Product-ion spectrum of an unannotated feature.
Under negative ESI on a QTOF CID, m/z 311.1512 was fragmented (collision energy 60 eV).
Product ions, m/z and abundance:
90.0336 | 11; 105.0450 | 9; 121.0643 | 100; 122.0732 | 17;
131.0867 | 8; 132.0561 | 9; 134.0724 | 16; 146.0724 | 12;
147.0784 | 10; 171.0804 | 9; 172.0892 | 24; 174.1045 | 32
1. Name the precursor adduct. [M-H]-
2. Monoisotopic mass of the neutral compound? 312.1586
3. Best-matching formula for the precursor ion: C17H19N4O2-
4. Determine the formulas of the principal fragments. 174.1045 C10H12N3-; 172.0892 C10H10N3-; 121.0643 C8H9O-
5. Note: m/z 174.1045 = C10H12N3-
6. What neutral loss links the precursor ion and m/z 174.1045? C7H7NO2
7. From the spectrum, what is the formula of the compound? C17H20N4O2
8. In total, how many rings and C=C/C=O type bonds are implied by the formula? 10
9. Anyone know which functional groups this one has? amide, pyrrolidine, furan
10. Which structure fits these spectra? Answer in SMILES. O=C(c1ccco1)N1CC(c2nc(C3CC3)n[nH]2)C(C2CC2)C1
